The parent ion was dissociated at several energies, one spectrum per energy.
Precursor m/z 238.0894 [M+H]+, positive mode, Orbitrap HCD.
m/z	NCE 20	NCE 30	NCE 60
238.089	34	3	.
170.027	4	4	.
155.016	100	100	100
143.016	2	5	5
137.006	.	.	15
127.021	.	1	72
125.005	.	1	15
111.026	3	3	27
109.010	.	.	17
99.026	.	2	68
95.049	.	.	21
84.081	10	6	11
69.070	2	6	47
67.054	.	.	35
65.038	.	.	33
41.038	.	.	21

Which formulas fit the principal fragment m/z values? 155.016 C7H7O2S+, 137.006 C7H5OS+, 127.021 C6H7OS+, 125.005 C6H5OS+, 111.026 C6H7S+, 109.010 C6H5S+, 99.026 C5H7S+, 84.081 C5H10N+. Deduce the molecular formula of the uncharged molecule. C12H15NO2S. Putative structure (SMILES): O=C(O)c1cc2c(s1)CN(C1CCCC1)C2.
